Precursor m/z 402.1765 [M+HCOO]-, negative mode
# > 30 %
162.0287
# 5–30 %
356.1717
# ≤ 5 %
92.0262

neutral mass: 357.1776
candidate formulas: C16H22F3N5O (+1.8 ppm), C15H27ClF3N3O (-3.3 ppm), C11H29ClN7O2P (-7.3 ppm), C15H30Cl2FN3O (+9.2 ppm); 46 CHNOPSFCl formulas within 10 ppm
formula: C16H22F3N5O
smiles: O=C(NCCNc1nccc(C(F)(F)F)n1)C1CC1C1CCNCC1
name: (1R,2S)-2-(piperidin-4-yl)-N-(2-{[4-(trifluoromethyl)pyrimidin-2-yl]amino}ethyl)cyclopropane-1-carboxamide
instrument: Bruker timsTOF Pro 2
collision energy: 40 eV
ccs: 195.5
